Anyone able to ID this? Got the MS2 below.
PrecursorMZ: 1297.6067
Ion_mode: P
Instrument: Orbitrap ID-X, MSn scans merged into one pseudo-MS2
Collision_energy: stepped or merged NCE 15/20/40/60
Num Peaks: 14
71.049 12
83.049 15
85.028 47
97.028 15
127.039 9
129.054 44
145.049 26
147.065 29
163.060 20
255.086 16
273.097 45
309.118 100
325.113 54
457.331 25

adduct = [M+H]+
formula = C60H96O30
class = Prenol lipids / Terpene glycosides
smiles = CC1OC(OC2C(CO)OC(OCC3OC(OC(=O)C45CCC(C)(C)CC4C4=CCC6C7(C)CC(O)C(OC8OC(CO)C(O)C(O)C8O)C(C)(C(=O)O)C7CCC6(C)C4(C)CC5)C(OC4OC(CO)C(O)C(O)C4O)C(O)C3O)C(O)C2O)C(O)C(O)C1O
